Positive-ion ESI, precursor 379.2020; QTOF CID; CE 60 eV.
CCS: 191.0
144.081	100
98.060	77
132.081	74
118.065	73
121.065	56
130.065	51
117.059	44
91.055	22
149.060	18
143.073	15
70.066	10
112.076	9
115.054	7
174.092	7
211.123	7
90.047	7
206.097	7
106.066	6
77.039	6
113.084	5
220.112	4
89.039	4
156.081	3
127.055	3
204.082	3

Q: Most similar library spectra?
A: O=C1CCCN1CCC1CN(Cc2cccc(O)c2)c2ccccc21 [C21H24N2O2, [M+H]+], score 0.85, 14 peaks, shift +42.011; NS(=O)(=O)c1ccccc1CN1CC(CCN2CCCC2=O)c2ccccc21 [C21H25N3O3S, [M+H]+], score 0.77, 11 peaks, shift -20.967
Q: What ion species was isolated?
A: [M+H]+
Q: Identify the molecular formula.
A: C23H26N2O3
Q: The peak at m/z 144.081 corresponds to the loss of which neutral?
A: C13H17NO3
Q: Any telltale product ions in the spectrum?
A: 91.055 = benzyl/tropylium; 70.066 = pyrrolinium (proline/pyrrolidine immonium)
Q: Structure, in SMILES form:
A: COC(=O)c1ccc(CN2CC(CCN3CCCC3=O)c3ccccc32)cc1
